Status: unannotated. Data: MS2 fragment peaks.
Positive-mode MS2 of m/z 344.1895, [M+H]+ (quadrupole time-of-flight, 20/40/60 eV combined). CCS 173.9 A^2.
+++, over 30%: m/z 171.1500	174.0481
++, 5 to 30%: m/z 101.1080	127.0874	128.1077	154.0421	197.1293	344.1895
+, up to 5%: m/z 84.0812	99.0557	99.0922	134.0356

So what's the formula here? C15H23F2N5O2. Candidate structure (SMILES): CC(C)C(=O)N1CCCN(C(=O)Nc2ccn(CC(F)F)n2)CC1.
